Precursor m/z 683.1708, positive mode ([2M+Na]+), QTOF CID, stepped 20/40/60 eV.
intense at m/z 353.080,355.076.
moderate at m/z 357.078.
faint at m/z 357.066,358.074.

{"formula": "C15H20Cl2N2O2"}
